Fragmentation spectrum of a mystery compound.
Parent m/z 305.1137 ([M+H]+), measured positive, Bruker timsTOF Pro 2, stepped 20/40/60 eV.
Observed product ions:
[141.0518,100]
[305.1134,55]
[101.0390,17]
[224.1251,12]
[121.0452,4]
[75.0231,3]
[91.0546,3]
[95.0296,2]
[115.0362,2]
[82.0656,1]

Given [M+H]+, one obtains M = 305.1137 - 1.0073 = 304.1064 Da.
Taking C13H18F2N2O2S from the 50 candidates at 10 ppm (+2.4 ppm error, RDBE 5).
With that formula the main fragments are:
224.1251 C13H16F2N+, loss of H3NO2S
141.0518 C8H7F2+, loss of C5H12N2O2S
121.0452 C8H6F+, loss of C5H13FN2O2S
101.0390 C8H5+, loss of C5H14F2N2O2S
Bond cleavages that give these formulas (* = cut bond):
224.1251 *C1CCN(Cc2c(F)ccc(C)c2F)CC1
141.0518 *Cc1c(F)ccc(C)c1F
These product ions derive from C1CC(S(N)(=O)=O)CCN1Cc1c(F)ccc(C)c1F, molecular formula C13H18F2N2O2S.
